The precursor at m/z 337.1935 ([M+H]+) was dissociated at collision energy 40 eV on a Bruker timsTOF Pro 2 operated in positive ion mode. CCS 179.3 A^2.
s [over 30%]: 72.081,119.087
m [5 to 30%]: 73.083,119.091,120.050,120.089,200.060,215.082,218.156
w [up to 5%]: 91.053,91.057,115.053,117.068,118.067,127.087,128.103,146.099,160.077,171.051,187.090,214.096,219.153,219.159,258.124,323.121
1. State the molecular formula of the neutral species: C18H28N2O2S
2. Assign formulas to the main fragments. 218.156 C14H20NO+; 119.087 C9H11+; 72.081 C4H10N+
3. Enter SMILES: Cc1ccc(C)c(CC(=O)NCC(C)(C)N2CCS(=O)CC2)c1
